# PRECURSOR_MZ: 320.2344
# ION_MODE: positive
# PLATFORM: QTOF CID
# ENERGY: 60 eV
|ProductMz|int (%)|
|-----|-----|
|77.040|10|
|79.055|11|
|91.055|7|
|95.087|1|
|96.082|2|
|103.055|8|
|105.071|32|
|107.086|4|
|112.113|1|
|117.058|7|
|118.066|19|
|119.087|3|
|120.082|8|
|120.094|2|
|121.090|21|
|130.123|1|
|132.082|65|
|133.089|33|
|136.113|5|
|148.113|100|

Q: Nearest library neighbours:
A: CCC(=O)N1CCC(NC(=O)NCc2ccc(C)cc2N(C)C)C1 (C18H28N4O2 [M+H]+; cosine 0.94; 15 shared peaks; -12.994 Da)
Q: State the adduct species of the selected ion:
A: [M+H]+
Q: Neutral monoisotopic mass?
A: 319.2260
Q: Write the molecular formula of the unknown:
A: C18H29N3O2
Q: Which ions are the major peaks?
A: 148.113 C10H14N+, 133.089 C9H11N+, 132.082 C9H10N+, 121.090 C8H11N+, 118.066 C8H8N+, 105.071 C8H9+, 79.055 C6H7+, 77.040 C6H5+
Q: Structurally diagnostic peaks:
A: 91.055 = benzyl/tropylium; 77.040 = phenyl
Q: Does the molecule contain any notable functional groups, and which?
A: alcohol, aniline nitrogen, urea, benzene ring, piperidine
Q: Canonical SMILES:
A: Cc1ccc(CNC(=O)N2CCC(C)(CO)CC2)c(N(C)C)c1
